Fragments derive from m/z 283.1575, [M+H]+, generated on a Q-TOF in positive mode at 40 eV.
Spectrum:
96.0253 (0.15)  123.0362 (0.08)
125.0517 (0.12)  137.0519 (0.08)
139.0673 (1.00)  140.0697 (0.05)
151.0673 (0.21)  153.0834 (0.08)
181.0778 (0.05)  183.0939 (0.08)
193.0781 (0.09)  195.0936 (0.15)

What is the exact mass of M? 282.1492
The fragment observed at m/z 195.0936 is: C10H12FN2O+
How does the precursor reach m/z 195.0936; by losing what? C3H8N2O
Best-fit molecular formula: C13H19FN4O2
Index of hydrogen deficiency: 6
Compound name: 2-({[4-(5-fluoropyridin-2-yl)morpholin-2-yl]methyl}(methyl)amino)acetamide
Annotated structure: c1cc(N2CCOC(CN(C)CC(N)=O)C2)ncc1F
